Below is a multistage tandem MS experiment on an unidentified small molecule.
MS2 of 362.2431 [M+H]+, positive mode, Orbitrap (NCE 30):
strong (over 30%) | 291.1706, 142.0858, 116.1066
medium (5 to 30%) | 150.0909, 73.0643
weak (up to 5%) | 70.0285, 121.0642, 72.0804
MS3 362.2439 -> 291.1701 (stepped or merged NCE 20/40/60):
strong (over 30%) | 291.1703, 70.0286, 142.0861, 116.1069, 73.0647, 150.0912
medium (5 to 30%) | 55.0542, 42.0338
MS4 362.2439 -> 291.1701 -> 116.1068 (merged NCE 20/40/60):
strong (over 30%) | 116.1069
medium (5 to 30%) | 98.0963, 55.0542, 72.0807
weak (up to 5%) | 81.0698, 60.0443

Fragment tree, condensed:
C20H32N3O3+ -(C4H9N)-> C16H23N2O3+ -(C10H9NO2)-> C6H14NO+
{"formula": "C20H31N3O3", "smiles": "COc1ccc(C(CNC(=O)N2CCOC(C)(C)C2)N2CCCC2)cc1"}
